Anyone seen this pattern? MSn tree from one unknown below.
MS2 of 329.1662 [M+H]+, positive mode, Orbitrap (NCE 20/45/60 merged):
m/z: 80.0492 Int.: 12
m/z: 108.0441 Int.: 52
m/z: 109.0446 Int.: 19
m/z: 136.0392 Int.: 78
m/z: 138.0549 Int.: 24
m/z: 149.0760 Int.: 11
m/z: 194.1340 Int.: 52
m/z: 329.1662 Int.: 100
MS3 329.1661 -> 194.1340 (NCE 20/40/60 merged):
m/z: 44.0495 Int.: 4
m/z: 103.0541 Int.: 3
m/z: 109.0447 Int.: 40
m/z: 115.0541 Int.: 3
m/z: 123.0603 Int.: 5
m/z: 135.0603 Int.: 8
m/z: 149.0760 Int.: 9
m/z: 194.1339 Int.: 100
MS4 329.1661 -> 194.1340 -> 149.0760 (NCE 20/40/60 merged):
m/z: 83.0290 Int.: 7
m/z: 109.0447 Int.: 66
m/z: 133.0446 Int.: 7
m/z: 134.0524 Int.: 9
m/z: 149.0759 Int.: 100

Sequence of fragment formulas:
C19H22FN2O2+ -(C7H5NO2)-> C12H17FN+ -(C2H7N)-> C10H10F+
1. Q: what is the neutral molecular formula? C19H21FN2O2
2. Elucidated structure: Cc1cc(=O)[nH]cc1C(=O)N1CCCC(c2ccc(F)cc2)CC1
